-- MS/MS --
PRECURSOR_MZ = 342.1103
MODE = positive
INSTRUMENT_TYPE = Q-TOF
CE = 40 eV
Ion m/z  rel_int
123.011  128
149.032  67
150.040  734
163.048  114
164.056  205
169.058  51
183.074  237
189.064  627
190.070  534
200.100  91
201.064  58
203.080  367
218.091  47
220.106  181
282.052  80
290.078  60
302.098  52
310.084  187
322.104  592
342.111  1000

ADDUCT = [M+H]+
NEUTRAL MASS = 341.1021
FRAGMENTS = 322.104 C12H18F2N3O3S+, 203.080 C9H10F3N2+, 189.064 C8H8F3N2+
NEUTRAL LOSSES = FH (hydrogen fluoride) to 322.104
FORMULA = C12H18F3N3O3S
RDBE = 4
GROUPS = methoxy, sulfonamide, imidazole, trifluoromethyl
SMILES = COCCS(=O)(=O)NCC1CCc2nc(C(F)(F)F)cn2C1
